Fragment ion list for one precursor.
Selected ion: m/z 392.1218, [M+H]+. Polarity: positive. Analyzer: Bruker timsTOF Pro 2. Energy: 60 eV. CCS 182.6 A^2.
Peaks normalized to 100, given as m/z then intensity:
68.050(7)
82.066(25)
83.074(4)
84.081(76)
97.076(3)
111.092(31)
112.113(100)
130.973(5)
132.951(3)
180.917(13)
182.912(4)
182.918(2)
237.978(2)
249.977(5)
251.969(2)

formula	C16H26ClN3O2S2
smiles	CN1CCCC1CCN1CCCN(S(=O)(=O)c2ccc(Cl)s2)CC1
